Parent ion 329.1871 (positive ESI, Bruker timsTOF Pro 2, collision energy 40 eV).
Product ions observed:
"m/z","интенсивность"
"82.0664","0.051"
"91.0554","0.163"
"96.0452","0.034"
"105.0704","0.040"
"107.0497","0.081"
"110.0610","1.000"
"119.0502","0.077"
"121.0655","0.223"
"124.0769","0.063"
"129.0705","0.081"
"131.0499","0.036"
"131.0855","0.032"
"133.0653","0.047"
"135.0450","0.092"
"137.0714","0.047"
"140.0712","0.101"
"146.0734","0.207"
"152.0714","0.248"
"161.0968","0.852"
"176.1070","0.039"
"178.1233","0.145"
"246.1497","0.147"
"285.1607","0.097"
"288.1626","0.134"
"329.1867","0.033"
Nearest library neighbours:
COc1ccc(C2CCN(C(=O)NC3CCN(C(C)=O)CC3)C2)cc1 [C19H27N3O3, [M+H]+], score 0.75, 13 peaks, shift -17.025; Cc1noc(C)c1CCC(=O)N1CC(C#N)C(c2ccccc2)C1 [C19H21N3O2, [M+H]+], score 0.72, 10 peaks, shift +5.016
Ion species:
[M+H]+
What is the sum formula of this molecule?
C19H24N2O3
Interpreted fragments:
161.0968 C11H13O+; 152.0714 C8H10NO2+; 110.0610 C6H8NO+
Are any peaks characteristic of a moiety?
91.0554 = benzyl/tropylium
What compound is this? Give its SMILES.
COc1ccc(C2CCN(C(=O)CCc3c(C)noc3C)C2)cc1
